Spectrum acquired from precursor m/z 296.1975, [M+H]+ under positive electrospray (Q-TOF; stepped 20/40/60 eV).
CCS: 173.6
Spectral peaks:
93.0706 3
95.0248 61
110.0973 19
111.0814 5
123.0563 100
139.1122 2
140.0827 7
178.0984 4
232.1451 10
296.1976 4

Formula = C15H25N3O3
Smiles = CCOC1CC(O)(CNC(=O)c2cnn(CC)c2)C1(C)C
Name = N-[(3-ethoxy-1-hydroxy-2,2-dimethylcyclobutyl)methyl]-1-ethyl-1H-pyrazole-4-carboxamide
